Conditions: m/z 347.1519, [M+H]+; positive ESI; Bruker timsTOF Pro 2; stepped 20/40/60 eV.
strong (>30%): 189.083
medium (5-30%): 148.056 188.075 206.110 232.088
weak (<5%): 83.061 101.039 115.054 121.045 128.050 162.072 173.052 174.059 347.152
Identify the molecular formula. C17H19FN4O3. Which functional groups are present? carboxylic acid, urea, benzene ring, imidazole, aryl fluoride. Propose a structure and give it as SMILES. Cn1ccnc1C(NC(=O)NC1CC(C(=O)O)C1)c1ccccc1F.
